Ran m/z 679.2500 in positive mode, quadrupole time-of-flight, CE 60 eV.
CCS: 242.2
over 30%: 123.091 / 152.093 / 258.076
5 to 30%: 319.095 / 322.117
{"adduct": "[2M+H]+", "neutral_mass": "339.1219", "formula": "C18H17N3O4", "fragments": "322.117 C18H16N3O3+; 258.076 C14H12NO4+; 123.091 C7H11N2+", "smiles": "C1COC(c2ccnn2C)C1NC(=O)c1coc(=O)c2ccccc12", "name": "N-[(2S,3S)-2-(1-methyl-1H-pyrazol-5-yl)oxolan-3-yl]-1-oxo-1H-isochromene-4-carboxamide"}
